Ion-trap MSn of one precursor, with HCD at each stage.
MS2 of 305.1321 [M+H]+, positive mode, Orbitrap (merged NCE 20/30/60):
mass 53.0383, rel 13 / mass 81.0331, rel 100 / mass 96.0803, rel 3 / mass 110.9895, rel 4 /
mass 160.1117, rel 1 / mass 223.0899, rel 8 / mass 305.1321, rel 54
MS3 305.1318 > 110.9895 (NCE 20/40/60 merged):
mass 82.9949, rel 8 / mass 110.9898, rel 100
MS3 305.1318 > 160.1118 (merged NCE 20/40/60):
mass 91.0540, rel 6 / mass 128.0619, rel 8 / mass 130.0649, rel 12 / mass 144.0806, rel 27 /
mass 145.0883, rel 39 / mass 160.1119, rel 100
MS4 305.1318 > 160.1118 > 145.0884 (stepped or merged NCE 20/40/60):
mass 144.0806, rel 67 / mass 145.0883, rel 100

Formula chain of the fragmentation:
C16H21N2O2S+ -(C11H18N2O)-> C5H3OS+
C16H21N2O2S+ -(C5H7NO2S)-> C11H14N+ -(CH3)-> C10H11N+
- Provide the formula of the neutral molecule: C16H20N2O2S
- Structure, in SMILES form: O=C(NCC1CCN(Cc2ccco2)CC1)c1cccs1
